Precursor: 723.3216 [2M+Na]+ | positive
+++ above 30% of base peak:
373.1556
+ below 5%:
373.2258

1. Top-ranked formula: C18H26N2O3S
2. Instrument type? Bruker timsTOF Pro 2
3. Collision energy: 20/40/60 eV combined
4. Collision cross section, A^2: 264.5
